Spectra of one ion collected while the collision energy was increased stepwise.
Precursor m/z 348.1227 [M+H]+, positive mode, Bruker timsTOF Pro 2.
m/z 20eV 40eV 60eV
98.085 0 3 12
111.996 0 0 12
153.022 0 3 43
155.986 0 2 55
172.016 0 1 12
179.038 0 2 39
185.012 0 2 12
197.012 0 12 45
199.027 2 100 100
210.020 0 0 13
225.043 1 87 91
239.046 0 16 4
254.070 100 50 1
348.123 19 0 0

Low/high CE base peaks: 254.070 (C11H13ClN3O2+) / 199.027 (C8H8ClN2O2+).
Major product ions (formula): 254.070 C11H13ClN3O2+; 239.046 C10H10ClN3O2+; 225.043 C10H10ClN2O2+; 199.027 C8H8ClN2O2+; 197.012 C8H6ClN2O2+; 185.012 C7H6ClN2O2+; 179.038 C9H8ClN2+; 155.986 C6H3ClNO2+
Which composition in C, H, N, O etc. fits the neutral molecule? C16H18ClN5O2
What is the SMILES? O=C(O)c1cnc(N2CCN(CCc3cnccn3)CC2)c(Cl)c1
